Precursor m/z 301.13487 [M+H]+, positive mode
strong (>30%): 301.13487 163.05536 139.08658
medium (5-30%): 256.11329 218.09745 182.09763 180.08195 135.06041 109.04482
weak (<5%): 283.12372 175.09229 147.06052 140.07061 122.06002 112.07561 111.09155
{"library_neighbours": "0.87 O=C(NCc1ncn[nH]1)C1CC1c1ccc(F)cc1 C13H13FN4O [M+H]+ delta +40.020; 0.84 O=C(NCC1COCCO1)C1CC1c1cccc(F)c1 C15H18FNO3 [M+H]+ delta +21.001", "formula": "C17H17FN2O2", "precursor_ion": "C17H18FN2O2+", "diagnostic_ions": "109.04482 = fluorobenzyl", "name": "2-(4-fluorophenyl)-N-(4,5,6,7-tetrahydro-1,2-benzoxazol-3-yl)cyclopropane-1-carboxamide", "smiles": "O=C(Nc1noc2c1CCCC2)C1CC1c1ccc(F)cc1", "instrument": "Orbitrap ID-X", "collision_energy": "20% (normalized)"}
